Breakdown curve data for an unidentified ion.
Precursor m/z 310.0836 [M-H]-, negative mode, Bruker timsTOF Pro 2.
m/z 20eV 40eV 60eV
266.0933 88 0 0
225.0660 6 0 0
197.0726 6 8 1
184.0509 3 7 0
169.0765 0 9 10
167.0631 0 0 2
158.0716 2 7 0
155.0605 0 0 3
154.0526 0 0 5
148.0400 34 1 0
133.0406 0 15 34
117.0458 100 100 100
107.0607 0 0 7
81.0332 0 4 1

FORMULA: C16H13N3O4
NAME: 1-[2-(2-methylfuran-3-amido)phenyl]-1H-pyrazole-3-carboxylic acid
SMILES: Cc1occc1C(=O)Nc1ccccc1-n1ccc(C(=O)O)n1
